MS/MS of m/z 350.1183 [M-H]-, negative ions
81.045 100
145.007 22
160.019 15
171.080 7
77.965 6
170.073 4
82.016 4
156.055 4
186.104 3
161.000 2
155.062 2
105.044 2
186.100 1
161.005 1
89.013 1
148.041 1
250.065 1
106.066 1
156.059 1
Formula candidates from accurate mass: C16H21N3O4S (+0.9 ppm), C11H19ClF5N5 (+1.9 ppm), C9H24ClFN5O4P (+4.9 ppm); 73 CHNOPSFCl formulas within 10 ppm
Anyone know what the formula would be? C16H21N3O4S
Structure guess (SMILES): Cc1cccc(C(=O)OC(C)(C)C)c1NS(=O)(=O)c1ccnn1C
Instrument: Bruker timsTOF Pro 2
Collision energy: 60 eV
Collision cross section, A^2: 186.8
